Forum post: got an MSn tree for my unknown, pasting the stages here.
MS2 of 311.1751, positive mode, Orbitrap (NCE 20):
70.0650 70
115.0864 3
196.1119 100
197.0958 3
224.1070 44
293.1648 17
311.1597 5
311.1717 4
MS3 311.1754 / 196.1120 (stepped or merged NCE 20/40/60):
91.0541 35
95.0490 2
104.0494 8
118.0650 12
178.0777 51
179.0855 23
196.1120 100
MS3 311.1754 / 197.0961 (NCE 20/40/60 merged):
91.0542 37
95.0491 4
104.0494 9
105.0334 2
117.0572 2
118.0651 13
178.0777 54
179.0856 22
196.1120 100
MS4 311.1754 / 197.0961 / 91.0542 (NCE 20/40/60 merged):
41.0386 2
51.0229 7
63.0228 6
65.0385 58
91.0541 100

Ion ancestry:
C19H23N2O2+, minus C5H9NO2 gives C14H14N+
C19H23N2O2+, minus C5H10N2O gives C14H13O+, minus C7H6O gives C7H7+
Q: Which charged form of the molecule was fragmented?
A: [M+H]+
Q: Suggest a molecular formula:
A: C19H22N2O2
Q: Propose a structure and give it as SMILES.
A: O=C(NC(c1ccccc1)C(O)c1ccccc1)C1CCCN1
